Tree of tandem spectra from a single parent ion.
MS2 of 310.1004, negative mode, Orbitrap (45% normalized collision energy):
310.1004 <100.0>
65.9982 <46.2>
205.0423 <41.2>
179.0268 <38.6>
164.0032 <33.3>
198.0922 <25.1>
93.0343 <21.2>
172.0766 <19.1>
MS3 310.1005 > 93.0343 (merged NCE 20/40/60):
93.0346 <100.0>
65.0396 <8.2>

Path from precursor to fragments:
C19H17ClNO- -(C13H12ClN)-> C6H5O-
{"adduct": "[M-H]-", "formula": "C19H18ClNO", "smiles": "O=C1C=C(NCc2ccccc2)CC(c2ccc(Cl)cc2)C1"}
